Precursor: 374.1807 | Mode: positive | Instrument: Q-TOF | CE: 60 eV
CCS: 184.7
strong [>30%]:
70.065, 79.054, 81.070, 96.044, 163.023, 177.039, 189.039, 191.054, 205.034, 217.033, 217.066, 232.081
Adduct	[M+H]+
Formula	C16H22F3N5O2
Smiles	CCOc1cc(CN(C)CC2CCCCO2)nc2nc(C(F)(F)F)nn12
